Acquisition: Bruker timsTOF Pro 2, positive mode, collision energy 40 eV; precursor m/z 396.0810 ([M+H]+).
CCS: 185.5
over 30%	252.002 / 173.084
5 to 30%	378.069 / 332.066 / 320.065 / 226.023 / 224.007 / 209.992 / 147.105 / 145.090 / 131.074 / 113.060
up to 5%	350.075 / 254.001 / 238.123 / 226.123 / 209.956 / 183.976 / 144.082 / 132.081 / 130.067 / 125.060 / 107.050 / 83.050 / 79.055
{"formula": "C18H22BrNO4", "smiles": "CC1(C)CN(C(=O)C2(CC(=O)O)CCOCC2)c2cc(Br)ccc21"}
